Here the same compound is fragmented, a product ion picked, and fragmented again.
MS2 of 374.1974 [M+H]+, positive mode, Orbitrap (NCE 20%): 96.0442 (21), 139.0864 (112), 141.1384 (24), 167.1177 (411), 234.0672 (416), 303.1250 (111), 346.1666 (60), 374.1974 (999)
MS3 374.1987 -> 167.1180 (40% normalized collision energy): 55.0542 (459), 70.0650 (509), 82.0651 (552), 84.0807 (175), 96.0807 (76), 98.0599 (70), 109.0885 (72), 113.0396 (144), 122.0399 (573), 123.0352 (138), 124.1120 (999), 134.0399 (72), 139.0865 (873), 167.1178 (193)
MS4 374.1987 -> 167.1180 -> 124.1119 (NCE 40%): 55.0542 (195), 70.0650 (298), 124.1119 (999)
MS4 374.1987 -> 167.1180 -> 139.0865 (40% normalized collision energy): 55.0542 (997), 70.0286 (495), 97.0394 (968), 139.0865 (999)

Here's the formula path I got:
C19H25FN5O2+ -(C10H10FN3O)-> C9H15N2O+ -(CHNO)-> C8H14N+
C19H25FN5O2+ -(C10H10FN3O)-> C9H15N2O+ -(C2H4)-> C7H11N2O+
Q: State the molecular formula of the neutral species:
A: C19H24FN5O2
Q: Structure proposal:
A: NC(=O)C1CC(C(=O)N2CCC(N3CCCC3)C2)=NN1c1ccc(F)cc1
